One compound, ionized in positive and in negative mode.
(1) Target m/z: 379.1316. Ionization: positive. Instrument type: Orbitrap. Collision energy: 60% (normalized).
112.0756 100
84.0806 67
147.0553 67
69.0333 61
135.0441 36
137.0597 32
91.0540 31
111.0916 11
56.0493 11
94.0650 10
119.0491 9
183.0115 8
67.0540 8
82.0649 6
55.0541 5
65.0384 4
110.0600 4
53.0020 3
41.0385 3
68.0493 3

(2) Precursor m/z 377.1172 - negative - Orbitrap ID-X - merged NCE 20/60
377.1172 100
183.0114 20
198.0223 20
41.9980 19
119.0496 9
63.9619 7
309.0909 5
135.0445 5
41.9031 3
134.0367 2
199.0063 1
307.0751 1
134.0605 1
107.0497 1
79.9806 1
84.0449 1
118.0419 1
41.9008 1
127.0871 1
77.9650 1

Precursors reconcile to 378.1243 from 379.1316 as [M+H]+, 378.1245 from 377.1172 as [M-H]-.
1. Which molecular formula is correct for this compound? C18H22N2O5S
2. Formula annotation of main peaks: from the [M+H]+ precursor, 147.0553 C8H7N2O+; 135.0441 C8H7O2+; 112.0756 C6H10NO+; 84.0806 C5H10N+; 69.0333 C4H5O+
3. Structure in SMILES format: O=C(NS(=O)(=O)c1ccc2c(c1)CCO2)C1CCN(C(=O)C2CC2)CC1
